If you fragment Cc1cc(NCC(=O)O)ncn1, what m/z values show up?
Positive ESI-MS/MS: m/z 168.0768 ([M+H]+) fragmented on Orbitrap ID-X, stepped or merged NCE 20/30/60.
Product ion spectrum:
above 30% of base peak: 122.071 [C6H8N3+], 168.077 [C7H10N3O2+]
5-30%: 42.034 [C2H4N+], 54.034, 95.060 [C5H7N2+]
below 5%: 68.049, 94.052 [C5H6N2+]
